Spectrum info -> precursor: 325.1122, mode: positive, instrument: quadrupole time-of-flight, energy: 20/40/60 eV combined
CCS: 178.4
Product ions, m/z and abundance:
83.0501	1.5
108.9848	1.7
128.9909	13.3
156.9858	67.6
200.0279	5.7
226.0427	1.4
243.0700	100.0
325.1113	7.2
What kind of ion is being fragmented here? [M+H]+
Composition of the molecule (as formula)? C16H18ClFN2O2
Structure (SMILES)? O=C(c1ccc(Cl)cc1F)N1CCN(C(=O)C2CCC2)CC1
